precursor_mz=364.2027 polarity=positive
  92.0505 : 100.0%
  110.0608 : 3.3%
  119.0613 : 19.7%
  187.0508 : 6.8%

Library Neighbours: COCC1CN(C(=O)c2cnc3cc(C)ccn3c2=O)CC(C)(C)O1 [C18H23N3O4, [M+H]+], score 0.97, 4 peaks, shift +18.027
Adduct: [M+H]+
Formula: C22H25N3O2
Fragments: 187.0508 C10H7N2O2+; 119.0613 C7H7N2+
Smiles: Cc1ccc2ncc(C(=O)Nc3c(C(C)C)cccc3C(C)C)c(=O)n2c1
Instrument: Bruker timsTOF Pro 2
Collision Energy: 60 eV
Ccs: 192.5
